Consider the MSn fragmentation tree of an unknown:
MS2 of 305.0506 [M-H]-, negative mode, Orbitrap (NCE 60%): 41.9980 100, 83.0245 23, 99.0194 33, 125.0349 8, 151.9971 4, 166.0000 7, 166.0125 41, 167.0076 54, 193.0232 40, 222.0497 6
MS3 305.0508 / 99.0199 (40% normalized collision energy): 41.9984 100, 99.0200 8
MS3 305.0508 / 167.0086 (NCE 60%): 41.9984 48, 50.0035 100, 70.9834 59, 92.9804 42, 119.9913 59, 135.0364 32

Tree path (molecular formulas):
C13H10FN4O2S-, minus C10H7FN2S gives C3H3N2O2-
C13H10FN4O2S-, minus C6H6N2O2 gives C7H4FN2S-
1. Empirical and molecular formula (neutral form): C13H11FN4O2S
2. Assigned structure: O=C1CNC(=O)N1C1CN(c2nc3c(F)cccc3s2)C1
